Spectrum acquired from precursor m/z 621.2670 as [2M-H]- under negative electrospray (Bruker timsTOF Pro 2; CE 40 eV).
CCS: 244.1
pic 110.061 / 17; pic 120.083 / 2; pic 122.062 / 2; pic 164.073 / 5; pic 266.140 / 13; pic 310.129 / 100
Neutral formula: C15H21NO6
Functional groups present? carboxylic acid; amide; furan
Name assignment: 2-methyl-5-({3-[(oxolan-2-yl)methoxy]propanamido}methyl)furan-3-carboxylic acid
Tentative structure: C(OCCC(=O)NCc1cc(C(=O)O)c(C)o1)C1CCCO1
